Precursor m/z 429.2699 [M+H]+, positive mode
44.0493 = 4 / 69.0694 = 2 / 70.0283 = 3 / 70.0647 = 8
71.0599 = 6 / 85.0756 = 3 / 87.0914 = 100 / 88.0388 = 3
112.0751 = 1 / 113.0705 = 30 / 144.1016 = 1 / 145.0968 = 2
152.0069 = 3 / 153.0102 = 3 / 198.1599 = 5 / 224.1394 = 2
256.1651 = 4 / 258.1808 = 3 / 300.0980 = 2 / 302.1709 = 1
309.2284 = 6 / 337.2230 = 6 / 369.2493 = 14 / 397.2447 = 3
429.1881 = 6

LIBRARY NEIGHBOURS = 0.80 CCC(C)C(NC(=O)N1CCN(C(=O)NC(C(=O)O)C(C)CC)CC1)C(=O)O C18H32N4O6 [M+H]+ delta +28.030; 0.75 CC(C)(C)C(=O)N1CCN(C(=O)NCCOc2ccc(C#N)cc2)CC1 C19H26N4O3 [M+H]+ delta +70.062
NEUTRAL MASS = 428.2635
FORMULA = C20H36N4O6
FRAGMENTS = 369.2493 C18H33N4O4+, 337.2230 C17H29N4O3+, 309.2284 C16H29N4O2+, 198.1599 C10H20N3O+, 113.0705 C5H9N2O+, 87.0914 C4H11N2+, 71.0599 C3H7N2+, 70.0647 C4H8N+
GROUPS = ester; methoxy; urea; piperazine
SMILES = CCC(C)C(NC(=O)N1CCN(C(=O)NC(C(=O)OC)C(C)CC)CC1)C(=O)OC
INSTRUMENT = Orbitrap ID-X
COLLISION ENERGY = NCE 15/20/30/60 merged
